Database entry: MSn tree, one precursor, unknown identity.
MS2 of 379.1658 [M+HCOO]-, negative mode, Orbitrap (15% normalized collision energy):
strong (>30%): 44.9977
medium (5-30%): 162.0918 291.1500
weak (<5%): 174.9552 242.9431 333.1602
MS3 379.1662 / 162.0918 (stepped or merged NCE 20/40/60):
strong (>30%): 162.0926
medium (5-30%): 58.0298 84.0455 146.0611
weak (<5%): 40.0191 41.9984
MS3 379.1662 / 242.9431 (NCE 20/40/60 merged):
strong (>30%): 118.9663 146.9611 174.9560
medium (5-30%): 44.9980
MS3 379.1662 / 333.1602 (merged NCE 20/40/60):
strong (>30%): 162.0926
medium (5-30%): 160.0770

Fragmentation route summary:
C22H23N2O4-, minus C12H11NO3 gives C10H12NO-
C22H23N2O4-, minus CH2O2 gives C21H21N2O2-
Formula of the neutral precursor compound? C21H22N2O2
Structure, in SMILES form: CC(=O)N1C=Cc2ccccc2C1CC(=O)NC(C)c1ccccc1
